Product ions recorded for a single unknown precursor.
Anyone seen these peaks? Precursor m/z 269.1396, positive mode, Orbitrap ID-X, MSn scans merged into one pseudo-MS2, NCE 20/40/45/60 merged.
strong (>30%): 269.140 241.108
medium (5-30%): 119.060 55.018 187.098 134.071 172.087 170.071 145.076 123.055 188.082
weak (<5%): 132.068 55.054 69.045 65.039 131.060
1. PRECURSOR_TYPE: [M+H]+
2. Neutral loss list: C2H4 (ethylene) to 241.108
3. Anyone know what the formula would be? C15H16N4O
4. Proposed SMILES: c1ccc2c(c1)ncn2CCc1noc(C2CCC2)n1
